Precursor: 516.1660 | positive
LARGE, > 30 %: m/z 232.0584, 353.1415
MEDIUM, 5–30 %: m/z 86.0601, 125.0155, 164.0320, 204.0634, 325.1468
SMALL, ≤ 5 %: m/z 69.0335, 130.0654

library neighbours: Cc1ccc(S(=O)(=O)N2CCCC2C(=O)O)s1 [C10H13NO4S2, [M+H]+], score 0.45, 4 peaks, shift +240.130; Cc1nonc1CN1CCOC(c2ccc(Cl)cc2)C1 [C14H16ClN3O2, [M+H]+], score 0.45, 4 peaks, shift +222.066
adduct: [M+H]+
neutral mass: 515.1587
candidate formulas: C27H25ClF3N3O2 (0.0 ppm), C15H31ClN9O5PS (-1.5 ppm), C18H32F2N5O4PS2 (-2.7 ppm), C20H27F5N3O5P (-4.1 ppm); 207 CHNOPSFCl formulas within 5 ppm
formula: C27H25ClF3N3O2
fragments: 353.1415 C21H22ClN2O+; 232.0584 C10H9F3NO2+; 204.0634 C9H9F3NO+; 164.0320 C6H5F3NO+; 86.0601 C4H8NO+
class: Stilbenes
smiles: CC(NC(=O)C(C)(C)Oc1ccc(C(F)(F)F)cn1)C(Cc1ccc(Cl)cc1)c1cccc(C#N)c1
instrument: Orbitrap ID-X
collision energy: NCE 20%
